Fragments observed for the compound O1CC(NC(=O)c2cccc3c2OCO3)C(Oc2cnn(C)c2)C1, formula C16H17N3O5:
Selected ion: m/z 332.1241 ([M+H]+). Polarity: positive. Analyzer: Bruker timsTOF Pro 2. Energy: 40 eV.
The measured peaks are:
**above 30% of base peak** 149.0241 [C8H5O3+]
**5-30%** 121.0289 [C7H5O2+], 218.0818 [C12H12NO3+]
CCS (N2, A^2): 167.6
